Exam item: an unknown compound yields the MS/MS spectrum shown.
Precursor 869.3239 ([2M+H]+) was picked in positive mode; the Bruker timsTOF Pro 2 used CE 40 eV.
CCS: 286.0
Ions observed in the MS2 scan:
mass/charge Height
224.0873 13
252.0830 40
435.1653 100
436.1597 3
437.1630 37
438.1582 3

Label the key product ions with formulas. 252.0830 C13H12F2NO2+. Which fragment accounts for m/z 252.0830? C13H12F2NO2+. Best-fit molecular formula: C23H25ClF2N2O2. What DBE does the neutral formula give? 11. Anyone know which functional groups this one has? amide, benzene ring, piperidine, aryl fluoride, aryl chloride. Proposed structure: CCc1ccc(Cl)c(CC)c1NC(=O)C1CCN(C(=O)c2ccc(F)cc2F)CC1.
